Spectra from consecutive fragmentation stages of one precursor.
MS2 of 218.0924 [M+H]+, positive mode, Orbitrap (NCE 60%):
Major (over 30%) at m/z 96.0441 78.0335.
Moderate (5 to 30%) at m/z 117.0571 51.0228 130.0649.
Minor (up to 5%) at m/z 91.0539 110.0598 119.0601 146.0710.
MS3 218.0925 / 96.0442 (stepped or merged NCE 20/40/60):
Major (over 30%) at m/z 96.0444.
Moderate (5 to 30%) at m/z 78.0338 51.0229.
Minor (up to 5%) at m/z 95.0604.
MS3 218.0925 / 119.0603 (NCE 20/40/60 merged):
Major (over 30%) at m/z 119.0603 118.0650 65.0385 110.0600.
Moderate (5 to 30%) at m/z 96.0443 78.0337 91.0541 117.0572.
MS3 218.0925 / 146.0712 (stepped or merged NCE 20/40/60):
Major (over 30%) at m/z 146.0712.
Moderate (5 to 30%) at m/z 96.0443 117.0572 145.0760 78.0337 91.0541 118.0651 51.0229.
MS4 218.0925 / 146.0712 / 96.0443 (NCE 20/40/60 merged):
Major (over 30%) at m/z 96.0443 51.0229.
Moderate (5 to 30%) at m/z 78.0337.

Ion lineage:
C11H12N3O2+, minus C3H4O2 gives C8H8N3+
1. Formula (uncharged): C11H11N3O2
2. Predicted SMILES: CCc1c(C(=O)O)cnn1-c1ccccn1
